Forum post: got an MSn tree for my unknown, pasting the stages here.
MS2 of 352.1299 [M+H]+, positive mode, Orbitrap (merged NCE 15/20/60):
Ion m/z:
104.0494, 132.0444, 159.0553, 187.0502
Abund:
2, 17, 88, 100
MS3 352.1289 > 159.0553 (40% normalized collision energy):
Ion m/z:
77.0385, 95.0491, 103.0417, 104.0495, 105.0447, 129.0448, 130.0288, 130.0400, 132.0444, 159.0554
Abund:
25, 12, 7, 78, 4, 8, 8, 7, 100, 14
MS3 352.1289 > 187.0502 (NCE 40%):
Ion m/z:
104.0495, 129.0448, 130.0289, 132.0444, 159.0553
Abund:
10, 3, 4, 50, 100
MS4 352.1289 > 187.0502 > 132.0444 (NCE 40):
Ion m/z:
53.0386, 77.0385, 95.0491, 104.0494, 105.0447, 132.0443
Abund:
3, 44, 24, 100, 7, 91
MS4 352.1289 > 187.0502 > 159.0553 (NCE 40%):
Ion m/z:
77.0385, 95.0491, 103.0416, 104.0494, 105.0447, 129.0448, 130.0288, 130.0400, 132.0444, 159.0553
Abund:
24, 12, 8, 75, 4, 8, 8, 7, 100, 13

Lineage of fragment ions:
C19H18N3O4+ -(C10H11NO3)-> C9H7N2O+
C19H18N3O4+ -(C9H11NO2)-> C10H7N2O2+ -(C2HNO)-> C8H6NO+
C19H18N3O4+ -(C9H11NO2)-> C10H7N2O2+ -(CO)-> C9H7N2O+
Write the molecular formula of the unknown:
C19H17N3O4
What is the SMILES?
O=C(Cn1ncc2ccccc2c1=O)NC(Cc1ccccc1)C(=O)O
